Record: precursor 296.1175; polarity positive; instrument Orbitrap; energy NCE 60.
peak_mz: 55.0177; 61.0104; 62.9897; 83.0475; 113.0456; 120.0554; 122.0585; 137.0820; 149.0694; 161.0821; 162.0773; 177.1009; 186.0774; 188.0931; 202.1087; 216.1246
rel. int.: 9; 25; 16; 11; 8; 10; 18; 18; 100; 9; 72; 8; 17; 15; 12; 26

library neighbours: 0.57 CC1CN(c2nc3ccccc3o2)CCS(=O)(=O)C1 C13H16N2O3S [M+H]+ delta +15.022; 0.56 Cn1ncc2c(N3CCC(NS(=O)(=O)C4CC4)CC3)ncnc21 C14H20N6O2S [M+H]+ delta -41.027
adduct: [M+H]+
formula: C12H17N5O2S
fragments: 216.1246 C11H14N5+; 202.1087 C10H12N5+; 188.0931 C9H10N5+; 186.0774 C9H8N5+; 162.0773 C7H8N5+; 149.0694 C6H7N5+; 62.9897 CH3OS+; 61.0104 C2H5S+
groups: sulfone, pyrimidine
smiles: CCCc1cc(N2CC(S(C)(=O)=O)C2)n2ncnc2n1
name: 3-methanesulfonyl-1-{5-propyl-[1,2,4]triazolo[1,5-a]pyrimidin-7-yl}azetidine
